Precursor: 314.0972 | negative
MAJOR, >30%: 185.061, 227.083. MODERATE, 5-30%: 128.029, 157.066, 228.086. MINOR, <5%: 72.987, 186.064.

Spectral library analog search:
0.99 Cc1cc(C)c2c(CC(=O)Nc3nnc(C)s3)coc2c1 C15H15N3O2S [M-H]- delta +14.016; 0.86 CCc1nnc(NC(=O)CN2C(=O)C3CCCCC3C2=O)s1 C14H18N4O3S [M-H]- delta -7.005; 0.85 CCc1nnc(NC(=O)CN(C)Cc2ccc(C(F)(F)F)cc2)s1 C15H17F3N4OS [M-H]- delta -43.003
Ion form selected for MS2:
[M-H]-
Uncharged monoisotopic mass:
315.1041
Formula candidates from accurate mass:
C16H17N3O2S (+1.0 ppm), C9H20ClFN5O2P (+5.6 ppm), C9H14FN9OS (+5.9 ppm), C17H18NO3P (+6.5 ppm), C13H19Cl2N5 (+8.6 ppm); 47 CHNOPSFCl formulas within 10 ppm
Which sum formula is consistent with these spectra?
C16H17N3O2S
Anyone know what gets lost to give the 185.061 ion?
C4H7N3S
Molecular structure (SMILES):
CCc1nnc(NC(=O)Cc2coc3cc(C)cc(C)c23)s1
Instrument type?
Bruker timsTOF Pro 2
Which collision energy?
40 eV
Collision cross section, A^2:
180.9
